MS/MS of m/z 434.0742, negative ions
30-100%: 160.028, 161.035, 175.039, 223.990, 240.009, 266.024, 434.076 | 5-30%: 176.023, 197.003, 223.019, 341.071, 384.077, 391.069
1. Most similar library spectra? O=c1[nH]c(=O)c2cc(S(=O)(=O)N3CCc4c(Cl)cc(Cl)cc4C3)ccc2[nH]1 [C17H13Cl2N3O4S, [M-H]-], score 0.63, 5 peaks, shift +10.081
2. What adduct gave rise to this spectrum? [M-H]-
3. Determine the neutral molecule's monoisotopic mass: 435.0813
4. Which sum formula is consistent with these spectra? C18H15F2N5O4S
5. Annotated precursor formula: C18H14F2N5O4S-
6. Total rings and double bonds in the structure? 13
7. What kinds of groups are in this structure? sulfonamide; benzene ring; imidazole; pyrimidine
8. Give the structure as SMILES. CC(NS(=O)(=O)c1ccc2[nH]c(=O)[nH]c(=O)c2c1)c1nc2ccccc2n1C(F)F
9. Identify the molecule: N-{1-[1-(difluoromethyl)-1H-1,3-benzodiazol-2-yl]ethyl}-2,4-dioxo-1,2,3,4-tetrahydroquinazoline-6-sulfonamide
10. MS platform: Bruker timsTOF Pro 2
11. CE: 40 eV
12. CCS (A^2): 184.0
